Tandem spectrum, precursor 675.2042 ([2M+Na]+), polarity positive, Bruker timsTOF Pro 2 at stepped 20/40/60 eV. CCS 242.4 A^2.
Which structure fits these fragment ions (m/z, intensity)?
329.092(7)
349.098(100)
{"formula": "C15H16F2N2O4"}
